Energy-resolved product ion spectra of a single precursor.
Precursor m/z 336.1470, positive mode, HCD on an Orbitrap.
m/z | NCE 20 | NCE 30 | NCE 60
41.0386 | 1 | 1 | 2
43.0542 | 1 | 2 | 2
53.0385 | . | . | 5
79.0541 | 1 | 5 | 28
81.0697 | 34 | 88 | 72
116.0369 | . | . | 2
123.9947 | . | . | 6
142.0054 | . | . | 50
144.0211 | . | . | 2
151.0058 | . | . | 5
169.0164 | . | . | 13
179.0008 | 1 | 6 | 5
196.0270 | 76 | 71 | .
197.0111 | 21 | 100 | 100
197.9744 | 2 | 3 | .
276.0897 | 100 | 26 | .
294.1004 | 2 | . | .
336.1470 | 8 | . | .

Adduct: [M+H]+
Fragments: 276.0897 C14H15ClN3O+; 196.0270 C8H7ClN3O+; 81.0697 C6H9+; 79.0541 C6H7+
Formula: C17H22ClN3O2
Smiles: C(C)(C)OC1CCC(NC(=O)c2ncc3cc(Cl)ccn23)CC1
Name: 7-chloro-N-[4-(propan-2-yloxy)cyclohexyl]imidazo[1,5-a]pyridine-3-carboxamide
